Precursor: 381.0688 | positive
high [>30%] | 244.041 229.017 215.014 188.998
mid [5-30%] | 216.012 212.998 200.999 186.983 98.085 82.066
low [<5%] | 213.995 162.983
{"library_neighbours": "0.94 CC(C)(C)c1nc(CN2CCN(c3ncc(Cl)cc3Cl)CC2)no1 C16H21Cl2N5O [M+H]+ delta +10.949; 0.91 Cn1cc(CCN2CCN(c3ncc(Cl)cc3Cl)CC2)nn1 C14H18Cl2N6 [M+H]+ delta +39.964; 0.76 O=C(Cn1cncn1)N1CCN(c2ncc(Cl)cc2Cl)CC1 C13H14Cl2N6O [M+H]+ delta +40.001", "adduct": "[M+H]+", "candidate_formulas": "C15H13F5N2O2S (-0.7 ppm), C17H15Cl2FN4O (+2.2 ppm), C19H12N2O7 (-7.7 ppm); 192 CHNOPSFCl formulas within 10 ppm", "formula": "C17H15Cl2FN4O", "fragments": "244.041 C10H12Cl2N3+, 215.014 C9H9Cl2N2+, 188.998 C7H7Cl2N2+", "rdbe": "11", "groups": "tertiary amine, benzene ring, pyridine, piperazine, aryl fluoride, aryl chloride", "smiles": "Fc1ccc2oc(CN3CCN(c4ncc(Cl)cc4Cl)CC3)nc2c1", "instrument": "Bruker timsTOF Pro 2", "collision_energy": "40 eV", "ccs": "189.0"}
